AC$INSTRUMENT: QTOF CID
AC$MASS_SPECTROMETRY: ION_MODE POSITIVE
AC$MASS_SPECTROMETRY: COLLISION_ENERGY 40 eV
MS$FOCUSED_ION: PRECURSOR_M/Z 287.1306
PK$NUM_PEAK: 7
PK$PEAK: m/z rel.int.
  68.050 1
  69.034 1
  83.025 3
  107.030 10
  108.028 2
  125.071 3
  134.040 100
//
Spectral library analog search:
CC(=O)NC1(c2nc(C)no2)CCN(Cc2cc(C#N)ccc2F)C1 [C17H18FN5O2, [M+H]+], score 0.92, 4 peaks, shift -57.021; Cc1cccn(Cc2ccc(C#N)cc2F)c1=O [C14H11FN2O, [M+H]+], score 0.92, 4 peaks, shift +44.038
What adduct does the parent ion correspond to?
[M+H]+
Which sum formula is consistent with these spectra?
C15H15FN4O
DBE:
10
Compound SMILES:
Cc1noc(C2CCN(Cc3cc(C#N)ccc3F)C2)n1
